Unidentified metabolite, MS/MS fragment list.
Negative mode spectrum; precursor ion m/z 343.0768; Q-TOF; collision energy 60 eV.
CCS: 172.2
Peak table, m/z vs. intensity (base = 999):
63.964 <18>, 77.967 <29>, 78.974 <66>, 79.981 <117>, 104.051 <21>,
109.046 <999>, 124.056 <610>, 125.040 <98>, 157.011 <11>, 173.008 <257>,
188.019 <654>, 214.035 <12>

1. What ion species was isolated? [M-H]-
2. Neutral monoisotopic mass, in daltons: 344.0842
3. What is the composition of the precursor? C14H16FN2O5S-
4. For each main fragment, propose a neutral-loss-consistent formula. 188.019 C7H7FNO2S-, 173.008 C7H6FO2S-, 109.046 C7H6F-, 79.981 H2NO2S-, 78.974 HNO2S-
5. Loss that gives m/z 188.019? C7H9NO3
6. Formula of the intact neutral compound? C14H17FN2O5S
7. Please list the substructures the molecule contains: carboxylic acid, amide, sulfonamide, benzene ring, aryl fluoride
8. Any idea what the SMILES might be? Cc1cc(S(=O)(=O)NCC2(CC(N)=O)CC2)cc(C(=O)O)c1F
